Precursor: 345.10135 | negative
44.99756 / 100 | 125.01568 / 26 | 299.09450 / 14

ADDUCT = [M+HCOO]-
FORMULA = C17H17ClN2O
FRAGMENTS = 299.09450 C17H16ClN2O-; 125.01568 C7H6Cl-
NEUTRAL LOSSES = CH2O2 (formic acid from the adduct) to 299.09450
GROUPS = amide, benzene ring, pyridine, aryl chloride
SMILES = O=C(Cc1ccc(Cl)cc1)NCc1cncc(C2CC2)c1
NAME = 2-(4-chlorophenyl)-N-[(5-cyclopropylpyridin-3-yl)methyl]acetamide
INSTRUMENT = Orbitrap ID-X, MSn scans merged into one pseudo-MS2
COLLISION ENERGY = merged NCE 15/20/40/60
